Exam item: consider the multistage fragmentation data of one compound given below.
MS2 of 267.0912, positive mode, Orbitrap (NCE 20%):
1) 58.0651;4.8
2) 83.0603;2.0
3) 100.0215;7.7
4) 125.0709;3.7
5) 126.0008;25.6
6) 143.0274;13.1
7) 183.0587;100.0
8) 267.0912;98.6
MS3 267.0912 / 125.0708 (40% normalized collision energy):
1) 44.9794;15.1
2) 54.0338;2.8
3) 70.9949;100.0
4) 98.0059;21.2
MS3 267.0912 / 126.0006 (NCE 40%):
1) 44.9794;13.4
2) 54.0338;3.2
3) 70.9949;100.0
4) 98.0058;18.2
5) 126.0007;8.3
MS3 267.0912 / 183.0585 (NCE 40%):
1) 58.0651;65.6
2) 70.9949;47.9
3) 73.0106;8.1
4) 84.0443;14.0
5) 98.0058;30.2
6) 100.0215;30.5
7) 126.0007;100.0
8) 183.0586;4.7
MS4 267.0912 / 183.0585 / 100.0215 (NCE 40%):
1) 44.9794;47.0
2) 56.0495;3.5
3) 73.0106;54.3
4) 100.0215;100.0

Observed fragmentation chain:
C11H15N4O2S+, minus C5H6N2OS gives C6H9N2O+
C11H15N4O2S+, minus C6H11N3O gives C5H4NOS+
C11H15N4O2S+, minus C3H4N2O gives C8H11N2OS+, minus C4H5NO gives C4H6NS+
Adduct: [M+H]+
Formula: C11H14N4O2S
Smiles: Cc1nc(C(C)(C)NC(=O)c2scnc2C)no1
